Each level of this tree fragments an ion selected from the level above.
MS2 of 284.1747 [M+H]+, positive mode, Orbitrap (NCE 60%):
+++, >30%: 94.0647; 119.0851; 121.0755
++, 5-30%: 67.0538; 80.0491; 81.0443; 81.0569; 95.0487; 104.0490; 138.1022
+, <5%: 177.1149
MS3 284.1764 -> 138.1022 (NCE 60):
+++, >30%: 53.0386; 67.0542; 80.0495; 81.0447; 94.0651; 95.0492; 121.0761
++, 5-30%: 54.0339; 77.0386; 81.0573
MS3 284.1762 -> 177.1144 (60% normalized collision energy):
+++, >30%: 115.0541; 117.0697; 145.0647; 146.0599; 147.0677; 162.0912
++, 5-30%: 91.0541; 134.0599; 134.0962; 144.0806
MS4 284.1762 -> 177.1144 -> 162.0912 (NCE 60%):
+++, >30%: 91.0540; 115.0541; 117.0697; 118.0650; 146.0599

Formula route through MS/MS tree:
C17H22N3O+ -(C10H10O)-> C7H12N3+
C17H22N3O+ -(C6H7N2)-> C11H15NO+ -(CH3)-> C10H12NO+
FORMULA	C17H21N3O
SMILES	C(=O)(Cc1cccc(CC)c1)NC1CCc2[nH]ncc2C1
